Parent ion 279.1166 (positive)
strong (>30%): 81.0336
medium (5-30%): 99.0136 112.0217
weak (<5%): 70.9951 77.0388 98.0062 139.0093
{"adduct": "[M+H]+", "formula": "C14H18N2O2S", "rdbe": "7", "groups": "amide, furan, thiazole", "name": "N-[(furan-2-yl)methyl]-2-[4-(2-methylpropyl)-1,3-thiazol-2-yl]acetamide", "smiles": "CC(C)Cc1csc(CC(=O)NCc2ccco2)n1", "instrument": "Bruker timsTOF Pro 2", "collision_energy": "60 eV", "ccs": "168.8"}
